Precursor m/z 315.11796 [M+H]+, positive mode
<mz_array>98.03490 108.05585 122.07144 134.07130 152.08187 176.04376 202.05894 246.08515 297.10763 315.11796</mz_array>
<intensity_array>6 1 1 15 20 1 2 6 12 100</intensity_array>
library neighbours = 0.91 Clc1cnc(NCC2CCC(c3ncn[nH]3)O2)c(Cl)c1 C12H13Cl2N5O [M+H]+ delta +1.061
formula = C12H13F3N6O
fragments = 297.10763 C12H12F3N6+, 152.08187 C7H10N3O+, 134.07130 C7H8N3+
smiles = FC(F)(F)c1ccnc(NCC2CCC(c3ncn[nH]3)O2)n1
instrument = Orbitrap ID-X
collision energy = NCE 20%
